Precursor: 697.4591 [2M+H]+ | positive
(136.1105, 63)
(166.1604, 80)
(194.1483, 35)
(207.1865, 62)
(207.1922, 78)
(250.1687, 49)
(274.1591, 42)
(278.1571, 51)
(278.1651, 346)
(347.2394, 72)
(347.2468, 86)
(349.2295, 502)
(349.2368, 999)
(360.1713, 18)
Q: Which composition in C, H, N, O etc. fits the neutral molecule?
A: C17H28N6O2
Q: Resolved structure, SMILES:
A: CCn1cnnc1C1CCN(CC(=O)NCC(=O)N2CCCC2)CC1
Q: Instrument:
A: Bruker timsTOF Pro 2
Q: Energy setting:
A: 40 eV
Q: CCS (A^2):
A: 271.4
